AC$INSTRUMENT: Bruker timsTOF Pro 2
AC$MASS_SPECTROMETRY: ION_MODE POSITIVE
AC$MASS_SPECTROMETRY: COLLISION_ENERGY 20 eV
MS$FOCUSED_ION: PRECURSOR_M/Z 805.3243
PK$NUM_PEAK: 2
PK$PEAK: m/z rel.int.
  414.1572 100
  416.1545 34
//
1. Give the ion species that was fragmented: [2M+Na]+
2. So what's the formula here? C20H26ClN3O3
3. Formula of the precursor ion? C40H52Cl2N6NaO6+
4. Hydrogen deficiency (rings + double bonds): 9
